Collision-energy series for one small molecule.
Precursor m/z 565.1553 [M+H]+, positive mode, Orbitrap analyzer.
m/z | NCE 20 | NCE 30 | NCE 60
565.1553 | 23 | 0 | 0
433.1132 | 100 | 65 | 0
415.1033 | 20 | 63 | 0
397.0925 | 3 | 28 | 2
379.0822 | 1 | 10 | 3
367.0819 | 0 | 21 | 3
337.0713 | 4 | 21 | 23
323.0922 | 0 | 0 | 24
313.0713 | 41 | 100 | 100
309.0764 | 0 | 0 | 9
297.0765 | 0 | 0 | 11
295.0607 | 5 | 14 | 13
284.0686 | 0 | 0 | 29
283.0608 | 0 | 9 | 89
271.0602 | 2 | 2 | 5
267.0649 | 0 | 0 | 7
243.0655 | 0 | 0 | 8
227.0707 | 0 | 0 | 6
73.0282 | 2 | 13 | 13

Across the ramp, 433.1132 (C21H21O10+) is the base peak at the low end and 313.0713 (C17H13O6+) at the high end.
FORMULA	C26H28O14
CLASS	Phenylpropanoids and polyketides > Isoflavonoids > Isoflavonoid C-glycosides
SMILES	C(O)C1OC(c2c(O)cc(O)c3c(=O)c(-c4ccc(O)cc4)coc23)C(O)C(OC2OCC(O)C(O)C2O)C1O
